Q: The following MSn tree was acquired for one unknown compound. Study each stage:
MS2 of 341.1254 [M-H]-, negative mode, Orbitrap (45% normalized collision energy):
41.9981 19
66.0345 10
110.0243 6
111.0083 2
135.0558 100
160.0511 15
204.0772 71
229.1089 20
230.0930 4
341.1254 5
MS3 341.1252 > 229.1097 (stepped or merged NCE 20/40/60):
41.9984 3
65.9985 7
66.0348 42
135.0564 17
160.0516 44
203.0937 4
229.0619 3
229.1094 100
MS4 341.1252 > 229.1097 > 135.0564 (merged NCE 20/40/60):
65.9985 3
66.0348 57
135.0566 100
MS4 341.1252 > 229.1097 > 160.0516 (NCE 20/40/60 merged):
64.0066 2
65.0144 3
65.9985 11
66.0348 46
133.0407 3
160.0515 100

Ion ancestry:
C17H17N4O4- -(C5H4O3)-> C12H13N4O- -(C5H6N2)-> C7H7N2O-
C17H17N4O4- -(C5H4O3)-> C12H13N4O- -(C4H7N)-> C8H6N3O-
FORMULA: C17H18N4O4
SMILES: O=C(c1ccoc1)N1CCN(C(=O)c2cc(=O)[nH]c(C3CC3)n2)CC1
